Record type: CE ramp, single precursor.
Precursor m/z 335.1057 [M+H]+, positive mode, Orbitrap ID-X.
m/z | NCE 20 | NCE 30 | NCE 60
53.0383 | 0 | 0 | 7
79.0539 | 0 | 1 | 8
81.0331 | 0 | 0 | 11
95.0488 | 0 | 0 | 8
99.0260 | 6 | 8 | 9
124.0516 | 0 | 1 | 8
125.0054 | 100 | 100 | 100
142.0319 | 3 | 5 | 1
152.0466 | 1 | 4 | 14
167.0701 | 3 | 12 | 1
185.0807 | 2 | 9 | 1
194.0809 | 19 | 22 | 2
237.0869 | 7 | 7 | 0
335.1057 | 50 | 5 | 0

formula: C16H18N2O4S
smiles: COc1cc(C=NNC(=O)c2sccc2C)cc(OC)c1OC
